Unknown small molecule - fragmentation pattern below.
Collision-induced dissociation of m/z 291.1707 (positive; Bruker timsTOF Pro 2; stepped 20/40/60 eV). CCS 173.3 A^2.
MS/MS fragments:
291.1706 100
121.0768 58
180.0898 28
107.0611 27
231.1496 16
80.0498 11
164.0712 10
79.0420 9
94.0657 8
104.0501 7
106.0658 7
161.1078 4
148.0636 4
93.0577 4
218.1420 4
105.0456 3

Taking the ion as [M+H]+, the neutral mass is 291.1707 - 1.0073 = 290.1634 Da.
Entry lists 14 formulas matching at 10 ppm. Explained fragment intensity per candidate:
C9H22N8OS -1.1 ppm, 77%
C16H22N2O3 +1.3 ppm, 100%
C10H23N6O2P +4.9 ppm, 88%
C9H19FN8O2 +6.6 ppm, 91%
C14H19FN6 -7.2 ppm, 81%
The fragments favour C16H22N2O3 (+1.3 ppm; RDBE 7).
Breaking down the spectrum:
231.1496 C14H19N2O+, loss of C2H4O2
180.0898 C9H12N2O2+, loss of C7H11O
164.0712 C9H10NO2+, loss of C7H13NO
121.0768 C7H9N2+, loss of C9H14O3
107.0611 C6H7N2+, loss of C10H16O3
80.0498 C5H6N+, loss of C11H17NO3
79.0420 C5H5N+, loss of C11H18NO3
Fragment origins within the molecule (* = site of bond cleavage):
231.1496 *CC(NC(=O)C(C)CC(=C)C)c1ccncc1
180.0898 *NC(CC(=O)OC)c1ccncc1
164.0712 *C(CC(=O)OC)c1ccncc1
121.0768 *CC(N*)c1ccncc1
Best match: C=C(C)CC(C)C(=O)NC(CC(=O)OC)c1ccncc1 [C16H22N2O3]
